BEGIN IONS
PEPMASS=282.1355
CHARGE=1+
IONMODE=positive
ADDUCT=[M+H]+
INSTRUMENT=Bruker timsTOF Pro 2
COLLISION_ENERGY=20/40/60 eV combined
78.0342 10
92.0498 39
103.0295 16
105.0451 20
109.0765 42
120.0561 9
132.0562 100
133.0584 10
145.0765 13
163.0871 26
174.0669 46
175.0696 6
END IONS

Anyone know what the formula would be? C15H15N5O. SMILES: N#Cc1cccnc1NCCC(=O)NCc1ccccn1.
